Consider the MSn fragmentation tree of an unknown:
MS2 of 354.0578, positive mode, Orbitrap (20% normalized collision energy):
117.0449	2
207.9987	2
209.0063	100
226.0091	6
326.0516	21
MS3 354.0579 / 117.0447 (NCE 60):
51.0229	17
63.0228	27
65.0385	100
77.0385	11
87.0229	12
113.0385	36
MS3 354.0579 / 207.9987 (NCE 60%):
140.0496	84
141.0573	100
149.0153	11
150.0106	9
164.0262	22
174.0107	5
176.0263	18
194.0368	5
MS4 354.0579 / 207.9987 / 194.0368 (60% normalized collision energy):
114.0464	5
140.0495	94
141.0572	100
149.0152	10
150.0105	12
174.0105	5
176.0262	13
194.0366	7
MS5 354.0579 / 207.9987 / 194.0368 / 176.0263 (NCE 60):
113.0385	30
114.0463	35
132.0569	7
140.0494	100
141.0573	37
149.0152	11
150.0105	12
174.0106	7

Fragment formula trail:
C17H13ClN5S+, minus C7H6N4 gives C10H7ClNS+
Adduct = [M+H]+
Formula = C17H12ClN5S
Smiles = Cc1cc(Sc2nnnn2-c2ccccc2)nc2ccc(Cl)cc12
